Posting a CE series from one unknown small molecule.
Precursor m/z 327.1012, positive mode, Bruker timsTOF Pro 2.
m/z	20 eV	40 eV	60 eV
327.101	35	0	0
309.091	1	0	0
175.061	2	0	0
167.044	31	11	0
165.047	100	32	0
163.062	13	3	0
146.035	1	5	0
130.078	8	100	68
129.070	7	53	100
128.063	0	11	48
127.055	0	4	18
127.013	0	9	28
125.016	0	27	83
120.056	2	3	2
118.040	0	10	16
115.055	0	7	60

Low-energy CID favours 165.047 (C10H10Cl+), whereas high-energy CID favours 129.070 (C10H9+).
Adduct	[M+H]+
Formula	C17H15ClN4O
Smiles	O=C(NC(c1ccc(Cl)cc1)C1CC1)c1nccn2ccnc12
